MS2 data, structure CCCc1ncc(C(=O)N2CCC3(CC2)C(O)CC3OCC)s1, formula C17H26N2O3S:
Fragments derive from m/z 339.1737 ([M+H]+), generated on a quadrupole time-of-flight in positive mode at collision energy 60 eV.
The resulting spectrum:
[
126.038 | 100;
128.054 | 64;
267.117 | 57;
127.045 | 54;
237.107 | 50;
97.065 | 26;
112.076 | 20;
99.014 | 20;
183.060 | 19;
83.050 | 18;
112.022 | 13;
83.991 | 13
]
